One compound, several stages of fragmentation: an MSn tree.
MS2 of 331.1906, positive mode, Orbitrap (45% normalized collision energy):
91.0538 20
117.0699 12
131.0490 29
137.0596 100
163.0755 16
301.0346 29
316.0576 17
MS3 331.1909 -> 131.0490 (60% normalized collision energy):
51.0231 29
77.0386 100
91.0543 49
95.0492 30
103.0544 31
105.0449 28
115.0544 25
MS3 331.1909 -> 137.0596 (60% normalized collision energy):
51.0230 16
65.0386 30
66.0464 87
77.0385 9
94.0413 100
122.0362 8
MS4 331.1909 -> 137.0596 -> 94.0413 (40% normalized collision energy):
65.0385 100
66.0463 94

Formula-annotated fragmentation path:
C20H27O4+ -(C11H20O3)-> C9H7O+
C20H27O4+ -(C12H18O2)-> C8H9O2+ -(C2H3O)-> C6H6O+
Identify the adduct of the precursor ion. [M+H]+
Determine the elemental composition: C20H26O4
Compound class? Phenylpropanoids and polyketides > Diarylheptanoids > Linear diarylheptanoids
NP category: Shikimates and Phenylpropanoids; Diarylheptanoids; Linear diarylheptanoids
Best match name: 1-(4-hydroxy-3-methoxyphenyl)-7-phenylheptane-3,5-diol
Please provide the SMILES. COc1cc(CCC(O)CC(O)CCc2ccccc2)ccc1O
What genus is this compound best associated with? Alpinia
